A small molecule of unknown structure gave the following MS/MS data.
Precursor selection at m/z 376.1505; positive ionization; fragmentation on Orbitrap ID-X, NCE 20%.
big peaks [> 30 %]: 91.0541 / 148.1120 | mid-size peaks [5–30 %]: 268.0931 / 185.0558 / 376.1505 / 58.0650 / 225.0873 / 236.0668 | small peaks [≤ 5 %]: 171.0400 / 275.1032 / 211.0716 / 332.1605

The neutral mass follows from [M+H]+ as 376.1505 - 1.0073 = 375.1432 Da.
Accurate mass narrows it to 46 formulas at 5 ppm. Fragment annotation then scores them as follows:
C17H27FNO3PS -0.3 ppm, 100%
C18H21N3O6 +0.5 ppm, 100%
C16H23F2N3O3S +1.1 ppm, 100%
C11H21N9O4S -1.3 ppm, 100%
C12H22N7O5P +3.3 ppm, 99%
Equal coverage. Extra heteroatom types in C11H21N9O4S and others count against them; C18H21N3O6 stands (+0.5 ppm, RDBE 10).
Which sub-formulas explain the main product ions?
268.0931 C11H14N3O5+, loss of C7H8O
236.0668 C10H10N3O4+, loss of C8H12O2
225.0873 C10H13N2O4+, loss of C8H9NO2
211.0716 C9H11N2O4+, loss of C9H11NO2
185.0558 C7H9N2O4+, loss of C11H13NO2
171.0400 C6H7N2O4+, loss of C12H15NO2
148.1120 C10H14N+, loss of C8H8N2O6
91.0541 C7H7+, loss of C11H15N3O6; benzyl/tropylium
58.0650 C3H8N+, loss of C15H14N2O6
Interpreted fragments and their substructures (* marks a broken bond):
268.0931 *C(=O)NC(C)(C)c1nc(C(=O)OC)c(O)c(=O)n1C
236.0668 *C(=O)NC(C)(C)c1nc(C(*)=O)c(O)c(=O)n1C
225.0873 *C(C)(C)c1nc(C(=O)OC)c(O)c(=O)n1C
185.0558 *c1nc(C(=O)OC)c(O)c(=O)n1C
Compound: COC(=O)c1nc(C(C)(C)NC(=O)OCc2ccccc2)n(C)c(=O)c1O; Formula: C18H21N3O6
